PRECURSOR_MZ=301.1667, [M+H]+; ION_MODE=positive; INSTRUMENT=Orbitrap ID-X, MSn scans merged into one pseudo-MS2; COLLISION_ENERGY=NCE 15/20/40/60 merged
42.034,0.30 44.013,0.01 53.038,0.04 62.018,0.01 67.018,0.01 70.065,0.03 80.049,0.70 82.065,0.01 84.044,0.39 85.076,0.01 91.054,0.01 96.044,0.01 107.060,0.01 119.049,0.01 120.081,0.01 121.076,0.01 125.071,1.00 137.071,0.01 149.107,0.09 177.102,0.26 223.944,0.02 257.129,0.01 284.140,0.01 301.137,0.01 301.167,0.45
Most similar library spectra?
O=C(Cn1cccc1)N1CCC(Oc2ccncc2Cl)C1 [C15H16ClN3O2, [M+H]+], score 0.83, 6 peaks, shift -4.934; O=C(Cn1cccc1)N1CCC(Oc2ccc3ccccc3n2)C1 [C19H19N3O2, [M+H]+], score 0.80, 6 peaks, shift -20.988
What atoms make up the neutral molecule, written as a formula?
C16H20N4O2
Major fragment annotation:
177.102 C10H13N2O+; 149.107 C9H13N2+; 125.071 C6H9N2O+; 84.044 C4H6NO+; 80.049 C5H6N+; 70.065 C4H8N+; 53.038 C4H5+; 42.034 C2H4N+
DBE:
9
Annotated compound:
1-{3-[(2,6-dimethylpyrimidin-4-yl)oxy]pyrrolidin-1-yl}-2-(1H-pyrrol-1-yl)ethan-1-one
Annotation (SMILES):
Cc1cc(OC2CCN(C(=O)Cn3cccc3)C2)nc(C)n1
